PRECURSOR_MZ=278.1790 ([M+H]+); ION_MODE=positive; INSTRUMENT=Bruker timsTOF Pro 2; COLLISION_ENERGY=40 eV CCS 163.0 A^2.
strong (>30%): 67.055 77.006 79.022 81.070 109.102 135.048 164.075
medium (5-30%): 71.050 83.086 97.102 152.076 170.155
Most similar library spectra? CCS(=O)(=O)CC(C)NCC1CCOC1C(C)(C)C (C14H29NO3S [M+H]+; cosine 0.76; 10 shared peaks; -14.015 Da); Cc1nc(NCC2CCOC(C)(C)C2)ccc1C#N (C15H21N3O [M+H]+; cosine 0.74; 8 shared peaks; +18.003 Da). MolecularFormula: C13H27NO3S. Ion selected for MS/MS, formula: C13H28NO3S+. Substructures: sulfone, secondary amine. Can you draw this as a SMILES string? CCS(=O)(=O)CC(C)NCC1CCOC1C(C)C.
